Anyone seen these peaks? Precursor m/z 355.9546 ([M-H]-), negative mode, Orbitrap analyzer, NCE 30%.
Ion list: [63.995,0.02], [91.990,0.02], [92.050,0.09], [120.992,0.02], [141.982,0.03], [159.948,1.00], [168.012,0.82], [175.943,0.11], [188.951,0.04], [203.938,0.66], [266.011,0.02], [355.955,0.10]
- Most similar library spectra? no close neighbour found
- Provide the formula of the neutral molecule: C14H9Cl2NO4S
- Formula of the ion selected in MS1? C14H8Cl2NO4S-
- For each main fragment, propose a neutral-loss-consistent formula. 188.951 C7H3Cl2O2-; 168.012 C7H6NO2S-; 92.050 C6H6N-
- How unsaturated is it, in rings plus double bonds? 10
- Any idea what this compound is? Dotinurad
- Identify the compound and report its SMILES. O=C(c1cc(Cl)c(O)c(Cl)c1)N1CS(=O)(=O)c2ccccc21
